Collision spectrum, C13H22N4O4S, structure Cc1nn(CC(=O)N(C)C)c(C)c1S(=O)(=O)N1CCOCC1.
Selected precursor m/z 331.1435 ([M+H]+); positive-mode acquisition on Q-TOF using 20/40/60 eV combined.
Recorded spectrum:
30-100% | 331.144 [C13H23N4O4S+]; 244.076 [C9H14N3O3S+]; 198.070 [C8H12N3OS+]
5-30% | 72.045 [C3H6NO+]; 127.033 [C5H7N2S+]; 86.061 [C4H8NO+]; 170.076 [C7H12N3S+]; 109.077 [C6H9N2+]; 262.086; 171.023 [C6H7N2O2S+]; 173.039 [C6H9N2O2S+]
0-5% | 246.092 [C9H16N3O3S+]; 123.056; 226.065 [C9H12N3O2S+]; 258.091 [C10H16N3O3S+]; 155.028 [C6H7N2OS+]
CCS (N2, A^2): 178.0
